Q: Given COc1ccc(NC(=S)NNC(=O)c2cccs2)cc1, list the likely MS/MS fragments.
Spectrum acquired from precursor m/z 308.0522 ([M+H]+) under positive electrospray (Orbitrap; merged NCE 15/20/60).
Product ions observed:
strong (>30%): 143.027
medium (5-30%): 184.984 166.032 124.075 110.990 108.057 85.010 59.024
